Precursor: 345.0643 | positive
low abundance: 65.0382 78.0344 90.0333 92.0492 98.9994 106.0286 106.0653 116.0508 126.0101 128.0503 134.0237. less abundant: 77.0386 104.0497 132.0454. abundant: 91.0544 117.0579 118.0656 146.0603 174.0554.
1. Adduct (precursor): [M+H]+
2. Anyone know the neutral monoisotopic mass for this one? 344.0564
3. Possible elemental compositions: C17H13ClN2O4 (+1.9 ppm), C12H13FN4O5S (-5.9 ppm), C18H8N4O4 (+7.2 ppm); 121 CHNOPSFCl formulas within 10 ppm
4. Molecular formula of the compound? C17H13ClN2O4
5. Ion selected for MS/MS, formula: C17H14ClN2O4+
6. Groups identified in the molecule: carboxylic acid; amide; lactam; benzene ring; aryl chloride
7. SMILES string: O=C1CCc2cc(C(=O)Nc3ccc(Cl)c(C(=O)O)c3)ccc2N1
8. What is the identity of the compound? 2-chloro-5-(2-oxo-1,2,3,4-tetrahydroquinoline-6-amido)benzoic acid
9. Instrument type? Bruker timsTOF Pro 2
10. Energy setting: 60 eV
11. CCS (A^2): 187.4
